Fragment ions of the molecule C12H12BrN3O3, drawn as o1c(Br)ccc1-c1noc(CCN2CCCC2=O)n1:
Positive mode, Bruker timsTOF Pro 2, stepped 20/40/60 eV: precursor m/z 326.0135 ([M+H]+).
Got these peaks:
strong (>30%): 98.061 [C5H8NO+] 140.071
medium (5-30%): 86.061 [C4H8NO+] 162.043 [C8H6N2O2+] 240.961 [C8H6BrN2O2+]
weak (<5%): 70.067 [C4H8N+] 109.017 326.014 [C12H13BrN3O3+]
